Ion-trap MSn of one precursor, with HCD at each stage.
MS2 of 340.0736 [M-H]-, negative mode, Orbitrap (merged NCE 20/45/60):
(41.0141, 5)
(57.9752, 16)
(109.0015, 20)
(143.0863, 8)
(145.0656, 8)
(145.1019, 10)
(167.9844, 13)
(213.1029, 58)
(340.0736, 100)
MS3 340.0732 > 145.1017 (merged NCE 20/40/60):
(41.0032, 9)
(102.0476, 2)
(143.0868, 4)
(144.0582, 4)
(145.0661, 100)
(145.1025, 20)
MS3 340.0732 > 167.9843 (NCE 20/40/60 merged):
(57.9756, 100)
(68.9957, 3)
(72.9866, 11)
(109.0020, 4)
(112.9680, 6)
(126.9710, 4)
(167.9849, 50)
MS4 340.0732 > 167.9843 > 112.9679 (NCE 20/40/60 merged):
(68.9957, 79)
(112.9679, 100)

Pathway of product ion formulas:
C15H13F3N3OS- -(C4F3N3OS)-> C11H13-
C15H13F3N3OS- -(C12H12O)-> C3HF3N3S- -(CHN3)-> C2F3S-
1. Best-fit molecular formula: C15H14F3N3OS
2. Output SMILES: Cc1cc(C)cc(C2(C(=O)Nc3nnc(C(F)(F)F)s3)CC2)c1
3. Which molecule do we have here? 1-(3,5-dimethylphenyl)-N-[5-(trifluoromethyl)-1,3,4-thiadiazol-2-yl]cyclopropane-1-carboxamide
